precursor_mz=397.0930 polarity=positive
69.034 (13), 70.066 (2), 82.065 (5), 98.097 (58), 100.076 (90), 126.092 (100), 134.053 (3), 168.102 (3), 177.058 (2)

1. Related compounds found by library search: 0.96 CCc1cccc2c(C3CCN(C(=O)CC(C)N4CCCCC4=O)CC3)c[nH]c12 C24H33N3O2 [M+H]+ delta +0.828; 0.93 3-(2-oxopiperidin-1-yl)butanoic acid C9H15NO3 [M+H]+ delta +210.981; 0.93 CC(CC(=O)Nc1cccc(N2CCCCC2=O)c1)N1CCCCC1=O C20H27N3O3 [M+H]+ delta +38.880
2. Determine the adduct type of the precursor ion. [M+H]+
3. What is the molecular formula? C18H22BrFN2O2
4. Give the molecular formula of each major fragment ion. 126.092 C7H12NO+; 100.076 C5H10NO+; 98.097 C6H12N+; 82.065 C5H8N+; 69.034 C4H5O+
5. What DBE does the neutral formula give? 8
6. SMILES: CC(CC(=O)N1CCc2c(Br)ccc(F)c2C1)N1CCCCC1=O
7. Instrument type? Bruker timsTOF Pro 2
8. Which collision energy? 60 eV
9. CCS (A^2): 185.6
